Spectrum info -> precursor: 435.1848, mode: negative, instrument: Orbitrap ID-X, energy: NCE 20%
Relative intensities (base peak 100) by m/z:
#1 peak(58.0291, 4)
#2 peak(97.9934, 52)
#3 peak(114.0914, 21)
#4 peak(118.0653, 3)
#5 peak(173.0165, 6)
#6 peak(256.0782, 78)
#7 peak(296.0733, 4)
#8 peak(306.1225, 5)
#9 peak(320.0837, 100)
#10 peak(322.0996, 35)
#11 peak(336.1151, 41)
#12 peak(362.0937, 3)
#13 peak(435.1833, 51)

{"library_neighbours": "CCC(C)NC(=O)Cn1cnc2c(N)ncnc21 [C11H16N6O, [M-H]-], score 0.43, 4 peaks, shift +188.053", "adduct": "[M-H]-", "neutral_mass": "436.1933", "candidate_formulas": "C15H32Cl2F2N6O2 (-2.5 ppm), C24H28N4O2S (-2.8 ppm), C13H33N4O10P (-3.1 ppm); 87 CHNOPSFCl formulas within 5 ppm", "formula": "C24H28N4O2S", "fragments": "173.0165 C9H5N2S-; 118.0653 C8H8N-; 114.0914 C6H12NO-; 97.9934 C3H2N2S-; 58.0291 C2H4NO-", "groups": "amide; thioether; benzene ring; imidazole", "smiles": "Cc1ccc(CNC(=O)c2ccc(-n3ccnc3SCC(=O)NC(C)(C)C)cc2)cc1"}
